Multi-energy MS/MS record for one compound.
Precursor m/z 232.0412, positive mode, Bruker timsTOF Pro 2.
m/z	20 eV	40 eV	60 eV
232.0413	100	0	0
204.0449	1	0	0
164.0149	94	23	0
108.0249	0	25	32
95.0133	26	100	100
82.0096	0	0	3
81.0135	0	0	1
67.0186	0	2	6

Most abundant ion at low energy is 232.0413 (C12H7FNO3+); at high energy it is 95.0133 (C5H3O2+).
adduct: [M+H-CH3OH]+
formula: C13H10FNO4
smiles: COC(=O)c1ccc(F)cc1NC(=O)c1ccoc1
